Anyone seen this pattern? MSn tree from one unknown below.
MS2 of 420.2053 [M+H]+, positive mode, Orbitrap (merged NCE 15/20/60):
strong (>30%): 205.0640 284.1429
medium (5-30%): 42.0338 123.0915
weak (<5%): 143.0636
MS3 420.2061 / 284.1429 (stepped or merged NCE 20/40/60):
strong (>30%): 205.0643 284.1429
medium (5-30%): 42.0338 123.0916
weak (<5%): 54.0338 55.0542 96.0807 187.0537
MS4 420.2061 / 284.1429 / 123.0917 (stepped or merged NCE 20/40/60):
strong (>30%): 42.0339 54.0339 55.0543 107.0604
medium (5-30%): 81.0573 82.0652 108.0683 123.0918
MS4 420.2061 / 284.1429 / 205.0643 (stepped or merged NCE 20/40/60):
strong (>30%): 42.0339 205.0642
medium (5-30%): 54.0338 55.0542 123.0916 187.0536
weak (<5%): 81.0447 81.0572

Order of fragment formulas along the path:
C20H30N5O3S+, minus C7H8N2O gives C13H22N3O2S+, minus C6H11NO2S gives C7H11N2+
Q: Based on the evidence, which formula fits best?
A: C20H29N5O3S
Q: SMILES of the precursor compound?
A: CC(C)c1nc(S(=O)(=O)N2CCC(COc3cc4c(nn3)CCC4)CC2)cn1C
